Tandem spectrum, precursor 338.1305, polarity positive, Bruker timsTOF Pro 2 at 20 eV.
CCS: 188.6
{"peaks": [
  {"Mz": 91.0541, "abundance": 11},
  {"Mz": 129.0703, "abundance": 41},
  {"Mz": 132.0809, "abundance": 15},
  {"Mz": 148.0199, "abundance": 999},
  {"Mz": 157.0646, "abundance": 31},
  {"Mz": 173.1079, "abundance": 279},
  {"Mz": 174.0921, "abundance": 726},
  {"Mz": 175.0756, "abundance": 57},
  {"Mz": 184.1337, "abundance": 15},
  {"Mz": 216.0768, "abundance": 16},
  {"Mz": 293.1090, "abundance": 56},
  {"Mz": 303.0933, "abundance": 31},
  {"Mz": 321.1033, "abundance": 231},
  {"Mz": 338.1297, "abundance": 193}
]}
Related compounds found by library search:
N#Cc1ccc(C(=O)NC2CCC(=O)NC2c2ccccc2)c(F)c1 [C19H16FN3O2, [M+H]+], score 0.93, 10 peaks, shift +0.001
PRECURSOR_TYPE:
[M+H]+
Which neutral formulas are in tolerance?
C19H16FN3O2 (+1.7 ppm), C17H21FNO3P (-3.2 ppm), C8H18F3N5O6 (+6.8 ppm), C10H20ClN7O4 (-9.8 ppm); 61 CHNOPSFCl formulas within 10 ppm
Candidate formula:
C19H16FN3O2
Key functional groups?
amide, lactam, nitrile, benzene ring, aryl fluoride
Molecular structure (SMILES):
C1(=O)CCC(NC(=O)c2ccc(F)c(C#N)c2)C(c2ccccc2)N1
